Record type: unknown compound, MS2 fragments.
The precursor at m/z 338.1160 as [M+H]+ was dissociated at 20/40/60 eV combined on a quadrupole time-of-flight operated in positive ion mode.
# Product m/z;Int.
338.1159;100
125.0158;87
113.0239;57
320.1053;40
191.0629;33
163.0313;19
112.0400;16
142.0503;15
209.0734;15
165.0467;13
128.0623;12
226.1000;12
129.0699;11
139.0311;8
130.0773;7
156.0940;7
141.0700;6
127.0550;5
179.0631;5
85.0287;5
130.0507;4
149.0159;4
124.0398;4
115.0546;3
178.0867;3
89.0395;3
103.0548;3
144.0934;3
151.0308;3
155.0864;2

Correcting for [M+H]+, the parent compound comes out at 338.1160 - 1.0073 = 337.1087 Da.
Note: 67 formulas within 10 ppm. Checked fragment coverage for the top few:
C12H17F2N3O6 +0.5 ppm, 89%
C17H20ClNO4 +1.9 ppm, 100%
C16H20NO5P +2.4 ppm, 100%
C14H22F2NO2PS +3.1 ppm, 97%
C13H18F3N3O2S +4.6 ppm, 98%
Fragment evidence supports C17H20ClNO4 and C16H20NO5P equally; accepted formula C17H20ClNO4 at +1.9 ppm with RDBE 8.
Peak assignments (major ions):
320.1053 C17H19ClNO3+, loss of water (H2O)
209.0734 C12H14ClO+, loss of C5H7NO3
191.0629 C12H12Cl+, loss of C5H9NO4
165.0467 C10H10Cl+, loss of C7H11NO4
163.0313 C10H8Cl+, loss of C7H13NO4
142.0503 C6H8NO3+, loss of C11H13ClO
125.0158 C7H6Cl+, loss of C10H15NO4; chlorobenzyl
113.0239 C5H5O3+, loss of C12H16ClNO
112.0400 C5H6NO2+, loss of C12H15ClO2
Structural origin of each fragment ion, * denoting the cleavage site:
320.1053 *C(=O)C1CC1C(=O)NCC1(c2ccccc2Cl)CCOCC1
209.0734 *CC1(c2ccccc2Cl)CCOCC1
142.0503 *CNC(=O)C1CC1C(=O)O
113.0239 *C(=O)C1CC1C(=O)O
Record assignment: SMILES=O=C(O)C1CC1C(=O)NCC1(c2ccccc2Cl)CCOCC1; formula=C17H20ClNO4
Stereochemistry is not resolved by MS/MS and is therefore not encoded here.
